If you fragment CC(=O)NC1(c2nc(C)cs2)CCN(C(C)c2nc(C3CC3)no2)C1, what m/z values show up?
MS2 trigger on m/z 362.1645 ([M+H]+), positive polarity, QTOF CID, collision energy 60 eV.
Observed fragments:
**ABUNDANT [above 30% of base peak]** 94.0653 100.0217 137.0299 152.0532 193.0801
**LESS ABUNDANT [5-30%]** 112.0218 150.0377 178.0557
Ion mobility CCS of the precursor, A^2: 187.0
